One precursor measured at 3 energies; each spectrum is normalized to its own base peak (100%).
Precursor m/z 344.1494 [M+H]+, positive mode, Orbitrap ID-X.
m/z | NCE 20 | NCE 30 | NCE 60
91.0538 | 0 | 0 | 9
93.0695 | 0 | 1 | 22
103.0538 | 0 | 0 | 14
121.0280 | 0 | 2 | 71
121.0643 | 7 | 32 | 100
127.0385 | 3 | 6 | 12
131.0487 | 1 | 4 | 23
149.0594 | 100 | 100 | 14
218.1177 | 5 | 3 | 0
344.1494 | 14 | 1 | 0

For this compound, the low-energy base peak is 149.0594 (C9H9O2+) and the high-energy base peak is 121.0643 (C8H9O+).
What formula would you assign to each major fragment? 149.0594 C9H9O2+; 131.0487 C9H7O+; 127.0385 C6H7O3+; 121.0643 C8H9O+; 121.0280 C7H5O2+; 103.0538 C8H7+; 93.0695 C7H9+
Formula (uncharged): C19H21NO5
What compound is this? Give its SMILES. CCOc1ccccc1C(=O)N1CCC(Oc2cc(C)oc(=O)c2)C1
